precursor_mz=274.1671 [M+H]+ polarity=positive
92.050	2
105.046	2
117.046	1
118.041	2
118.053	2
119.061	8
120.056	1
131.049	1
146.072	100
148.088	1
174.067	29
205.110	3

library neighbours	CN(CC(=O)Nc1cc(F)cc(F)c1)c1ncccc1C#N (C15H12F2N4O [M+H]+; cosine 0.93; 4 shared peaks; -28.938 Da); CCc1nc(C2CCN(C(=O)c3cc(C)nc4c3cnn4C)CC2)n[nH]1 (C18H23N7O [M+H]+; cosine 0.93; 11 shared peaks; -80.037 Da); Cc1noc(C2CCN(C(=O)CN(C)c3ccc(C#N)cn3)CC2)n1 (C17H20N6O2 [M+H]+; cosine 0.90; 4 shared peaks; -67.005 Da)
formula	C14H19N5O
precursor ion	C14H20N5O+
fragments	174.067 C9H8N3O+, 146.072 C8H8N3+
smiles	Cc1cc(C(=O)N(C)C2CCNC2)c2cnn(C)c2n1
name	N,1,6-trimethyl-N-(pyrrolidin-3-yl)-1H-pyrazolo[3,4-b]pyridine-4-carboxamide
instrument	Bruker timsTOF Pro 2
collision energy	40 eV
ccs	172.0
